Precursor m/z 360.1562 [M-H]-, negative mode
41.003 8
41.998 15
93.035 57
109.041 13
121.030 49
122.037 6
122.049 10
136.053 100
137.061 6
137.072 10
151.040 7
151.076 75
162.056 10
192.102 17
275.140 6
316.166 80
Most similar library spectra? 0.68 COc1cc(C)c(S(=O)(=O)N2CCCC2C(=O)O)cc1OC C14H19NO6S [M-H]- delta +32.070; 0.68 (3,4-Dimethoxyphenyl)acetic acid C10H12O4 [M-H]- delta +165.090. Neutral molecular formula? C18H23N3O5. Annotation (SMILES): COc1cc(OC)cc(C(C(=O)O)N2CCCC(c3nc(C)no3)C2)c1. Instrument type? Orbitrap ID-X, MSn scans merged into one pseudo-MS2. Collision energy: merged NCE 15/20/40/60.
